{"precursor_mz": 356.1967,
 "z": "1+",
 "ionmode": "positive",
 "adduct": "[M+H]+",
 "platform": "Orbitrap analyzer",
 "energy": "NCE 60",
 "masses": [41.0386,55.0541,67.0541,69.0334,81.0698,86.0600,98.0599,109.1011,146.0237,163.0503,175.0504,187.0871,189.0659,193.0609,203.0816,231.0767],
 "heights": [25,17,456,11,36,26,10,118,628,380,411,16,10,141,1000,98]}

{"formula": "C20H25N3O3", "smiles": "c1cccc2c(=O)n(CCCC(=O)NCCC3=CCCCC3)c(=O)[nH]c12"}
